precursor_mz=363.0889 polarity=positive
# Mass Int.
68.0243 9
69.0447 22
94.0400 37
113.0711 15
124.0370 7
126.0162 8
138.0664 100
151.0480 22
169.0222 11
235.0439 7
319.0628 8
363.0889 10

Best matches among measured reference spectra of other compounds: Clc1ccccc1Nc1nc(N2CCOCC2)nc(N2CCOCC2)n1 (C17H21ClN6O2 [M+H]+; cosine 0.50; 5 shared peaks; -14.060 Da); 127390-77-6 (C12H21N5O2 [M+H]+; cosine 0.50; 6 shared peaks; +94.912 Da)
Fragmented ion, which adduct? [M+H]+
What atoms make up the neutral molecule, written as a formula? C11H12F6N4O3
Any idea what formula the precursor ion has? C11H13F6N4O3+
Identify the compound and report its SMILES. FC(F)(F)COc1nc(OCC(F)(F)F)nc(N2CCOCC2)n1
Instrument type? Orbitrap ID-X
Energy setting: NCE 60
